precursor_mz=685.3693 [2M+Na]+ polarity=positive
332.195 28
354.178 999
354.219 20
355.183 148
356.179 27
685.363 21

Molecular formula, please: C18H25N3O3
Which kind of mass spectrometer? Bruker timsTOF Pro 2
Energy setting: 20 eV
CCS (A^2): 254.1
